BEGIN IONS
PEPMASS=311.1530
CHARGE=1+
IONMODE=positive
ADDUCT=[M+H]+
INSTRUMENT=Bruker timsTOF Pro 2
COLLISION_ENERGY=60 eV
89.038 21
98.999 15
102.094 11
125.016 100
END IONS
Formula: C16H23ClN2O2
Smiles: CCN(CC(=O)O)C1CCN(Cc2ccc(Cl)cc2)CC1
Name: 2-({1-[(4-chlorophenyl)methyl]piperidin-4-yl}(ethyl)amino)acetic acid
